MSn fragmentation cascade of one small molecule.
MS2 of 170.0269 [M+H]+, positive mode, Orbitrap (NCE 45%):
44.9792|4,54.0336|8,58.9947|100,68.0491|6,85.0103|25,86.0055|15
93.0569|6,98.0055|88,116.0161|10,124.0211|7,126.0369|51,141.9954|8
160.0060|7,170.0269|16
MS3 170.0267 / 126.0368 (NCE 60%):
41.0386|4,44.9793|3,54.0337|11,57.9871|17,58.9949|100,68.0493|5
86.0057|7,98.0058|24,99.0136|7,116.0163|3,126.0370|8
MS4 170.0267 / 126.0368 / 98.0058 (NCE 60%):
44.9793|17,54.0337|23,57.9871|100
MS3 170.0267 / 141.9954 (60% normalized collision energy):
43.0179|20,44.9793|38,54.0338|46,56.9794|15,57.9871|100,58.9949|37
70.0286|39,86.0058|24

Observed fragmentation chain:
C7H8NO2S+, minus CO2 gives C6H8NS+, minus C2H4 gives C4H4NS+
C7H8NO2S+, minus C2H4 gives C5H4NO2S+
Question: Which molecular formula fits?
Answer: C7H7NO2S
Question: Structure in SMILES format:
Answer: O=C(O)c1cnc(C2CC2)s1
